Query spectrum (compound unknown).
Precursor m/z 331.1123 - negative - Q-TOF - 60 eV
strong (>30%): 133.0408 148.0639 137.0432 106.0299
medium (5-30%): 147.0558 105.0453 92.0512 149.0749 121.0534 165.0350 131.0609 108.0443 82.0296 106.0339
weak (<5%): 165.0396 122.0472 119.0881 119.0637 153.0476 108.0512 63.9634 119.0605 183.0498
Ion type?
[M-H]-
Molecular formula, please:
C17H20N2O3S
Molecular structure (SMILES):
CC(=O)Nc1ccc(NS(=O)(=O)c2c(C)cc(C)cc2C)cc1
